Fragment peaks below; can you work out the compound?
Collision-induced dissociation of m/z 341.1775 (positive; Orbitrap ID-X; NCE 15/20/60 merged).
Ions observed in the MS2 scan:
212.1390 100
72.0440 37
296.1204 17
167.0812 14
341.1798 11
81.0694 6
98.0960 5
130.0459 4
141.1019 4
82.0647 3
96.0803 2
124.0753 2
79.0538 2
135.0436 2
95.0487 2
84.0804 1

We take [M+H]+, so the intact neutral weighs 341.1775 - 1.0073 = 340.1702 Da.
Considering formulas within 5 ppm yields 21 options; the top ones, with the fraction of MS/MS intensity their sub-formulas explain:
C12H29N4O3PS +1.2 ppm, 81%
C16H22F2N4O2 -2.5 ppm, 100%
C11H25FN6O3S +2.8 ppm, 81%
C9H22F2N10S -4.5 ppm, 70%
The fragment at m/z 130.0459 argues against C12H29N4O3PS, since only C16H22F2N4O2 gives a fit, namely C6H6F2N+.
Looks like C16H22F2N4O2 is the answer: fragments fit, -2.5 ppm, RDBE 7.
What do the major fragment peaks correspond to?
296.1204 C14H16F2N3O2+, loss of dimethylamine or ethylamine (C2H7N)
212.1390 C10H18N3O2+, loss of C6H5F2N
167.0812 C8H11N2O2+, loss of C8H12F2N2
81.0694 C6H9+, loss of C10H14F2N4O2
72.0440 C3H6NO+, loss of C13H17F2N3O
All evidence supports C16H22F2N4O2 with the connectivity CN(C)C(=O)N1CCC(CNC(=O)Nc2c(F)cccc2F)CC1.
